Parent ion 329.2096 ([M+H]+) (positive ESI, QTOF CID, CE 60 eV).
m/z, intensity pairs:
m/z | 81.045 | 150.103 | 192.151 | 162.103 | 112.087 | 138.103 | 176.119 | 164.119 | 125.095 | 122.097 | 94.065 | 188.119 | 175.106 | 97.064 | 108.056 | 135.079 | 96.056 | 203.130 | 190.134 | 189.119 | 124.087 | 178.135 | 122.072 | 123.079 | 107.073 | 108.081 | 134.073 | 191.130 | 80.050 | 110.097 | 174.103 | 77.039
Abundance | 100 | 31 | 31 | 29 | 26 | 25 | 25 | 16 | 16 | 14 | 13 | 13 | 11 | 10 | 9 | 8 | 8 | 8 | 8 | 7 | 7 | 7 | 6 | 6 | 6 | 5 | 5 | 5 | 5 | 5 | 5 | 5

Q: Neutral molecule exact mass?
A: 328.2012
Q: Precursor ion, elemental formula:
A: C17H25N6O+
Q: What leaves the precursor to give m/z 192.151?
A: C6H7N3O
Q: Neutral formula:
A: C17H24N6O
Q: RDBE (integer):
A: 9
Q: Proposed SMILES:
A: CC(C)c1n[nH]c(C2CN(C(=O)Cn3cccn3)CC2C2CC2)n1
